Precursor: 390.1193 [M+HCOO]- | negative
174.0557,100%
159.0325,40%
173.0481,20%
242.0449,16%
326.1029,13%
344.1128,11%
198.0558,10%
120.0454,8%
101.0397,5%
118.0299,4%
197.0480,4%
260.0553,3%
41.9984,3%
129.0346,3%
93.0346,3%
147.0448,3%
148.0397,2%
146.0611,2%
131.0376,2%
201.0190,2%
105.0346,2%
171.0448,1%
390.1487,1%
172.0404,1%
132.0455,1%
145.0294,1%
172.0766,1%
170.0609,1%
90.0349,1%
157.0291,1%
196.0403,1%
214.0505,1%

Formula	C18H19NO6
Fragments	174.0557 C10H8NO2-, 173.0481 C10H7NO2-, 159.0325 C9H5NO2-
Smiles	CC1=C(C(=O)OCC2CCCO2)C2(O)C(=O)c3ccccc3C2(O)N1
Instrument	Orbitrap ID-X, MSn scans merged into one pseudo-MS2
Collision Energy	stepped or merged NCE 20/30/40/60
